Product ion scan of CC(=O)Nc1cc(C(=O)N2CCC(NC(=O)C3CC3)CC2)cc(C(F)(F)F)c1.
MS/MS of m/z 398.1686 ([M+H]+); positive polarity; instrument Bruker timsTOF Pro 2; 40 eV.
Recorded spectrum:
230.0429	100
313.1157	22
202.0474	6
160.0362	4
188.0333	3
133.0264	2
Collision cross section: 196.0
